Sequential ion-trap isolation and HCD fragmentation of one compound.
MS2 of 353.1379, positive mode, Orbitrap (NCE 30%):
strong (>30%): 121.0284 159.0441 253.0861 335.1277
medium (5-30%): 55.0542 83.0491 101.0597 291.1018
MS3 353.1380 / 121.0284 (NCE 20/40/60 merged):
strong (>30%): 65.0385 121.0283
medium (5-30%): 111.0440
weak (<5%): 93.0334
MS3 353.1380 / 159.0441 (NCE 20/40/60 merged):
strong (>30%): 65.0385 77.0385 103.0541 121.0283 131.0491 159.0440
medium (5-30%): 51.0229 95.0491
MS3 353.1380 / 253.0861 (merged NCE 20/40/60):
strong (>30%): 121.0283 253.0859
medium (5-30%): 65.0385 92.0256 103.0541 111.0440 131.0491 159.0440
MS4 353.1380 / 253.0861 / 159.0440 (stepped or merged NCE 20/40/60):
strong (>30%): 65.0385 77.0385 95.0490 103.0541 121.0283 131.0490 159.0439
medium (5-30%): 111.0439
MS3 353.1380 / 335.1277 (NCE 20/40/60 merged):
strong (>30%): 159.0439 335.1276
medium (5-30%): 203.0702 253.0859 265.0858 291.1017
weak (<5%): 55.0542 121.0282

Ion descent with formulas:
C21H21O5+, minus C14H16O3 gives C7H5O2+
C21H21O5+, minus C11H14O3 gives C10H7O2+
C21H21O5+, minus C5H8O2 gives C16H13O3+, minus C6H6O gives C10H7O2+
C21H21O5+, minus H2O gives C21H19O4+
- How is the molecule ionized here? [M+H]+
- Give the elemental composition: C21H20O5
- Putative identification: 5-(4-(4-(Prop-2-yn-1-yloxy)benzoyl)phenoxy)pentanoic acid
- Annotated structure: C#CCOc1ccc(C(=O)c2ccc(OCCCCC(=O)O)cc2)cc1
